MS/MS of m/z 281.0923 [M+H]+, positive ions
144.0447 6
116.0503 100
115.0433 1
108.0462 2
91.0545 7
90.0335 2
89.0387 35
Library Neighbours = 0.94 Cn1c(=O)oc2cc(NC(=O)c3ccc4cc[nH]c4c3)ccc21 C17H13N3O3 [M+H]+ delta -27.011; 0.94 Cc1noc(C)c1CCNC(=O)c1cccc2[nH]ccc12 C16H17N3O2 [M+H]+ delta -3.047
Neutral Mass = 280.0848
Candidate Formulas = C8H14ClFN6O2 (-0.2 ppm), C16H12N2O3 (+0.8 ppm), C10H17ClF4O2 (-1.1 ppm), C14H17O4P (-5.1 ppm); 36 CHNOPSFCl formulas within 10 ppm
Formula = C16H12N2O3
Precursor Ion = C16H13N2O3+
Rdbe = 12
Name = 4-(1H-indole-7-amido)benzoic acid
Smiles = O=C(O)c1ccc(NC(=O)c2cccc3cc[nH]c23)cc1
Instrument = Bruker timsTOF Pro 2
Collision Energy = 60 eV
Ccs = 166.7
